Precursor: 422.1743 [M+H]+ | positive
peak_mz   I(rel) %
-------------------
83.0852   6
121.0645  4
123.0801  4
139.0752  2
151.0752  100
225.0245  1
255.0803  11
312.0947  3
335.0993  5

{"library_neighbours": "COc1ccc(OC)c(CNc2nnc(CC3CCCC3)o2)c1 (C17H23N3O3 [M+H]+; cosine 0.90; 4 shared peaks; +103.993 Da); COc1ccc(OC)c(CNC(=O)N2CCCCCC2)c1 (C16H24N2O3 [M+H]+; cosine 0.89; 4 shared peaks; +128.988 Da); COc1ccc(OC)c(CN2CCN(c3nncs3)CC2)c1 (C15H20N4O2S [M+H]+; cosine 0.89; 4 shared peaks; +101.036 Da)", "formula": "C20H27N3O5S", "precursor_ion": "C20H28N3O5S+", "fragments": "151.0752 C9H11O2+; 123.0801 C8H11O+; 121.0645 C8H9O+", "groups": "amide, methoxy, sulfonamide, benzene ring, pyrrolidine", "name": "N-[(2,5-DIMETHOXYPHENYL)METHYL]-3,5-DIMETHYL-4-(PYRROLIDINE-1-SULFONYL)-1H-PYRROLE-2-CARBOXAMIDE", "smiles": "COc1ccc(OC)c(CNC(=O)c2[nH]c(C)c(S(=O)(=O)N3CCCC3)c2C)c1", "instrument": "Orbitrap ID-X", "collision_energy": "NCE 30%"}
